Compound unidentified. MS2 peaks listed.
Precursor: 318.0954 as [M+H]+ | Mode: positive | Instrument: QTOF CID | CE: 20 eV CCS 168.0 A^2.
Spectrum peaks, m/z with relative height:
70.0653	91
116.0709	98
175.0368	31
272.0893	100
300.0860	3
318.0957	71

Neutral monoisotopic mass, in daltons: 317.0875. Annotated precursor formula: C14H15F3NO4+. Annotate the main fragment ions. 300.0860 C14H13F3NO3+; 272.0893 C13H13F3NO2+; 175.0368 C8H6F3O+; 116.0709 C5H10NO2+; 70.0653 C4H8N+. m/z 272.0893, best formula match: C13H13F3NO2+. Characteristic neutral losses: H2O (water) to 300.0860; CH2O2 (formic acid (or H2O + CO)) to 272.0893. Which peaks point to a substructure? 70.0653 = pyrrolinium (proline/pyrrolidine immonium). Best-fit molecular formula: C14H14F3NO4. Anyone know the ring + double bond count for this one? 7. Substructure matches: carboxylic acid, amide, benzene ring, pyrrolidine, trifluoromethyl. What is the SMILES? O=C(O)C1CCCN1C(=O)Cc1cccc(OC(F)(F)F)c1.
